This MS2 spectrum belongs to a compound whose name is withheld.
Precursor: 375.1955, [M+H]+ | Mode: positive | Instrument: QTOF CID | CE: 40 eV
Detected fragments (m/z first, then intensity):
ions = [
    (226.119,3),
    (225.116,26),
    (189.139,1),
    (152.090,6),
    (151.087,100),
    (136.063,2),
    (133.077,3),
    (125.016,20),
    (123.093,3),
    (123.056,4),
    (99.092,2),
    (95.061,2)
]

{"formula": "C20H27ClN4O", "groups": "amide; tertiary amine; benzene ring; pyrazole; aryl chloride", "smiles": "Cc1n[nH]c(C(C)C)c1C(=O)N1CCCN(Cc2ccc(Cl)cc2)CC1", "name": "1-[(4-chlorophenyl)methyl]-4-[3-methyl-5-(propan-2-yl)-1H-pyrazole-4-carbonyl]-1,4-diazepane"}
